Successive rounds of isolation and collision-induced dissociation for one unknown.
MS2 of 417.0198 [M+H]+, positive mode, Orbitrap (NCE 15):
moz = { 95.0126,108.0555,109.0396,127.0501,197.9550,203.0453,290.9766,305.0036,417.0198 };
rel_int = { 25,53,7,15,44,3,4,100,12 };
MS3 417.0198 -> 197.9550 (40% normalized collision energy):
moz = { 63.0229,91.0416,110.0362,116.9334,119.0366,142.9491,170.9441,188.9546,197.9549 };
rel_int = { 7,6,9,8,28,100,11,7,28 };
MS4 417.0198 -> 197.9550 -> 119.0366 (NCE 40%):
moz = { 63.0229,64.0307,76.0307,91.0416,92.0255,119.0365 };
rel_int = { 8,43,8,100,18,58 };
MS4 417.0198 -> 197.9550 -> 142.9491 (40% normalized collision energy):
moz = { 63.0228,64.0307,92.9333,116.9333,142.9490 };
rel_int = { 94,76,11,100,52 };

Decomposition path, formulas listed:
C17H14BrN4O4+ -(C10H9N3O3)-> C7H5BrNO+ -(C2HNO)-> C5H4Br+
FORMULA: C17H13BrN4O4
SMILES: Cc1cc(C(=O)NN=Cc2cc(Br)ccc2OC(=O)c2ccco2)n[nH]1
